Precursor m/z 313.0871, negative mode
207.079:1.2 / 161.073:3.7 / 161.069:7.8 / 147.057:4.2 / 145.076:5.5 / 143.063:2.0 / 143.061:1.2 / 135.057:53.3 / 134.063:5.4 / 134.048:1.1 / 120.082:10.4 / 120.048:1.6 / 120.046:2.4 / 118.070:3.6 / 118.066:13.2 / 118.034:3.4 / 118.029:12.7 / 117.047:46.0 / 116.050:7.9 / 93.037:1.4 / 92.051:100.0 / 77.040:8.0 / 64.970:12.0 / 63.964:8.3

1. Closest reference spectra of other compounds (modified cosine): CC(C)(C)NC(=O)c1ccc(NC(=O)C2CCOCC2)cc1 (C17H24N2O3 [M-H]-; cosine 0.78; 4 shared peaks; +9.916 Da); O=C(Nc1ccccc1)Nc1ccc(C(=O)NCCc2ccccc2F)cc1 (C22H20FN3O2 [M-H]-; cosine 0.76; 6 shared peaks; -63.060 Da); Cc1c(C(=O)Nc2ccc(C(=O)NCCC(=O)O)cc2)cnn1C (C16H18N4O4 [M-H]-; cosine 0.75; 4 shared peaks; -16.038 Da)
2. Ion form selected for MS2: [M-H]-
3. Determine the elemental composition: C13H18N2O5S
4. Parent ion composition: C13H17N2O5S-
5. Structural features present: ester; amide; methoxy; sulfonamide; benzene ring
6. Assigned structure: CCNS(=O)(=O)c1ccc(C(=O)NCCC(=O)OC)cc1
7. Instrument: Bruker timsTOF Pro 2
8. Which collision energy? 60 eV
9. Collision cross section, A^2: 181.2
